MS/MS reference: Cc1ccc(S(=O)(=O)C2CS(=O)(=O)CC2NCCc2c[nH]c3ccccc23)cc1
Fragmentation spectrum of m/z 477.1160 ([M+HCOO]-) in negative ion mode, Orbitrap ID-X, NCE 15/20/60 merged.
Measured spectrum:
61.9876,13  63.9618,12  155.0159,100  185.1069,41  431.1072,12  431.1133,7
